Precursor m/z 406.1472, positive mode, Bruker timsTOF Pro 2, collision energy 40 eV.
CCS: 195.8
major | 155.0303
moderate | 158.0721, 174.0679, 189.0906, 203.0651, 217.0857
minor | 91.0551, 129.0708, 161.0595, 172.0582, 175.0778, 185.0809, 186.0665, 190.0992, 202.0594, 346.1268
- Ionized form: [M+H]+
- Neutral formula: C21H21F2NO5
- What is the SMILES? COc1cc2c(cc1OC)C(CC(=O)O)N(C(=O)c1cc(F)c(C)cc1F)CC2
